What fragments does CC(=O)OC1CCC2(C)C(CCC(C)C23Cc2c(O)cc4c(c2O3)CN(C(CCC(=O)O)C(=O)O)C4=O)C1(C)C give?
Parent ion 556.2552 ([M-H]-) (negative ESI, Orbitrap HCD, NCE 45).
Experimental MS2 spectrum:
59.0135; 28 [C2H3O2-] / 219.0893; 6 / 231.0525; 7 / 245.0681; 13 / 249.0634; 8 / 366.2064; 4 [C23H28NO3-] / 392.2220; 5 [C25H30NO3-] / 408.2534; 7 [C26H34NO3-] / 424.2120; 5 [C25H30NO5-] / 426.2276; 7 [C25H32NO5-] / 434.2325; 100 [C27H32NO4-] / 452.2431; 38 [C27H34NO5-] / 468.2771; 4 [C28H38NO5-] / 494.2537; 79 [C29H36NO6-] / 512.2645; 30 [C29H38NO7-]
